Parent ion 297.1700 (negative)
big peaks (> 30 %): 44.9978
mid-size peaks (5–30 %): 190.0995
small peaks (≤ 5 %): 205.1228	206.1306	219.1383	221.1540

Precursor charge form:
[M+HCOO]-
Candidate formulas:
C10H25ClN4O (+0.4 ppm), C9H25N4O2P (+1.1 ppm), C13H26F2S (-2.1 ppm), C15H24O3 (-3.0 ppm); 5 CHNOPSFCl formulas within 5 ppm
What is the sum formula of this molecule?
C15H24O3
Note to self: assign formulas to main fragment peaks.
206.1306 C13H18O2-, 205.1228 C13H17O2-, 190.0995 C12H14O2-
SMILES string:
CC1=CC(=O)C2C(C)(C)CCCC2(C)C1(O)CO
Which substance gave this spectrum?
9alpha,11-Dihydroxydrim-7-en-6-one
Genus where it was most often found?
Aspergillus
Instrument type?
Orbitrap ID-X
CE:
NCE 60
